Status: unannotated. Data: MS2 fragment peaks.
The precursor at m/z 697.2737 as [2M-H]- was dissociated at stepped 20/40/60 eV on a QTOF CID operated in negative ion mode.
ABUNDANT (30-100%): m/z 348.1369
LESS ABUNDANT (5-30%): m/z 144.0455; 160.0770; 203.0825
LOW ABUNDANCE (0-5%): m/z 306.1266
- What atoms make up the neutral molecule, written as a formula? C20H19N3O3
- Best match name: N-[1-(3-acetamidophenyl)ethyl]-1-oxo-1,2-dihydroisoquinoline-3-carboxamide
- Tentative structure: CC(=O)Nc1cccc(C(C)NC(=O)c2cc3ccccc3c(=O)[nH]2)c1
